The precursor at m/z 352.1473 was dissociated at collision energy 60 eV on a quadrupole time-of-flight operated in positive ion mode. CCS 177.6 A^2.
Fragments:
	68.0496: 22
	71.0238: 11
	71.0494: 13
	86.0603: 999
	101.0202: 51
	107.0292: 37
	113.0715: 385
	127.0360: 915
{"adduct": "[M+H]+", "formula": "C17H19F2N3O3", "smiles": "CC(C)c1nnc(C2COCCN2C(=O)Cc2cc(F)ccc2F)o1"}
